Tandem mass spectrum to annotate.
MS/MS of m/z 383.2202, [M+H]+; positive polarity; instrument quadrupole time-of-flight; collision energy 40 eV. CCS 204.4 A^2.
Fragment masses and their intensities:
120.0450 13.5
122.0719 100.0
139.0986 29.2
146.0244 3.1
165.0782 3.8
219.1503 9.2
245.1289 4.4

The [M+H]+ assignment implies a neutral mass of 383.2202 - 1.0073 = 382.2129 Da.
Of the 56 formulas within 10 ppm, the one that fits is C20H26N6O2 (+3.1 ppm, RDBE 11).
Annotated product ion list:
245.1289 C14H17N2O2+, loss of C6H10N4
219.1503 C13H19N2O+, loss of C7H8N4O
165.0782 C7H9N4O+, loss of C13H18N2O
146.0244 C8H4NO2+, loss of C12H23N5
139.0986 C6H11N4+, loss of C14H16N2O2
122.0719 C6H8N3+, loss of C14H19N3O2
120.0450 C7H6NO+, loss of C13H21N5O
Answer: C20H26N6O2, O=C(Nc1ccc(C(=O)N2CCCCCC2)cc1)NC1CCCn2ncnc21
